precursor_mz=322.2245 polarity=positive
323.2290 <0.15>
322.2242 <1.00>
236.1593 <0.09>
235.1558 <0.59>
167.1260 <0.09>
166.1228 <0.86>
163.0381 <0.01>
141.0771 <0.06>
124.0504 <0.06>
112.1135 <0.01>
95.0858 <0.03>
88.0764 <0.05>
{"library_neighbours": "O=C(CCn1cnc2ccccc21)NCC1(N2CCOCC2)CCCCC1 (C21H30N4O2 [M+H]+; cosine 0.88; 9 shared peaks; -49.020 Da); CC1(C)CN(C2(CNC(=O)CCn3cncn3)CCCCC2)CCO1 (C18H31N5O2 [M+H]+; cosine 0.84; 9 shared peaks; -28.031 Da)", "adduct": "[M+H]+", "formula": "C16H27N5O2", "precursor_ion": "C16H28N5O2+", "fragments": "235.1558 C12H19N4O+; 166.1228 C10H16NO+; 141.0771 C5H9N4O+", "neutral_losses": "C4H9NO (morpholine) to 235.1558", "rdbe": "6", "groups": "amide; tertiary amine; morpholine", "smiles": "O=C(CCn1cncn1)NCC1(N2CCOCC2)CCCCC1", "instrument": "Bruker timsTOF Pro 2", "collision_energy": "20 eV", "ccs": "170.4"}
